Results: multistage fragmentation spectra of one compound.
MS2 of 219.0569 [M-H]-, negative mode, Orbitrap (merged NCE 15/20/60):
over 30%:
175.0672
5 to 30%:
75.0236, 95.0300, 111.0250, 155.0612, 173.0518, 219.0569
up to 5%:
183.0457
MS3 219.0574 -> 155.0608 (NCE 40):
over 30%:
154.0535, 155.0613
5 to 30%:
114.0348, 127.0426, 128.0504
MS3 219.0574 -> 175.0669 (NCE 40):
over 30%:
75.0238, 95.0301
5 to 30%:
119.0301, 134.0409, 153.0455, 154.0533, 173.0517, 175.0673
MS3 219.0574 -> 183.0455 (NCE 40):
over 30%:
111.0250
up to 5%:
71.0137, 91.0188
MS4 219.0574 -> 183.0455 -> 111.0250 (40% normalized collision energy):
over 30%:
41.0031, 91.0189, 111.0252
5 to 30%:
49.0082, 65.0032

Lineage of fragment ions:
C11H8FN2O2- -(CHFO2)-> C10H7N2-
C11H8FN2O2- -(CO2)-> C10H8FN2-
formula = C11H9FN2O2
smiles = Cn1cncc1-c1cc(F)ccc1C(=O)O
